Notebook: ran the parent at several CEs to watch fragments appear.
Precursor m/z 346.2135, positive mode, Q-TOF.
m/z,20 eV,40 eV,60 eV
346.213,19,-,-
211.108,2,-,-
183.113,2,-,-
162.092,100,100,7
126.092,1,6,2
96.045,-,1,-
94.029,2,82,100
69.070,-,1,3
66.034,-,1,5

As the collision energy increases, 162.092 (C10H12NO+) gives way to 94.029 (C5H4NO+) as the dominant ion.
adduct: [M+H]+
fragments: 162.092 C10H12NO+; 94.029 C5H4NO+
formula: C19H27N3O3
smiles: CNC(=O)C12CCOCC1CN(C(=O)c1cccn1C1CCCC1)C2
